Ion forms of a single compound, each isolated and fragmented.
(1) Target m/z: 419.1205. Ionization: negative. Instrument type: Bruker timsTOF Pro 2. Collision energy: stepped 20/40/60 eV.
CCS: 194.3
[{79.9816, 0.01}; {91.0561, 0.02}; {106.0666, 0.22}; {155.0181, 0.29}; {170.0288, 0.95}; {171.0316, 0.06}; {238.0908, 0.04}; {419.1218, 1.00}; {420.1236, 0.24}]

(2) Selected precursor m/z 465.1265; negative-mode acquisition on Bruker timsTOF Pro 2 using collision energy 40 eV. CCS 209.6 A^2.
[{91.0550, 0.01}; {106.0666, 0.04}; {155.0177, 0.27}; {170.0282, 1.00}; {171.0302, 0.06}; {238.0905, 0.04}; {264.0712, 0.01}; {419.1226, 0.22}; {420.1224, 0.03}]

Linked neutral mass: 420.1278 from 419.1205 as [M-H]-; 420.1283 from 465.1265 as [M+HCOO]-
Formula	C21H25ClN2O3S
Fragments	from the [M-H]- precursor, 238.0908 C12H16NO2S-; 170.0288 C7H8NO2S-; 155.0181 C7H7O2S-; 106.0666 C7H8N-
Smiles	Cc1ccc(S(=O)(=O)N2CCC(C(=O)NC(C)c3ccc(Cl)cc3)CC2)cc1
Name	N-[1-(4-chlorophenyl)ethyl]-1-(4-methylbenzenesulfonyl)piperidine-4-carboxamide
